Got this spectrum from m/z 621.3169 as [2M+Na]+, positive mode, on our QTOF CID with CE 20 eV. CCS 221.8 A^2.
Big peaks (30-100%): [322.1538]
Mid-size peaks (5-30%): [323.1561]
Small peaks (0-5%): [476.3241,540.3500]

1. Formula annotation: C17H21N3O2
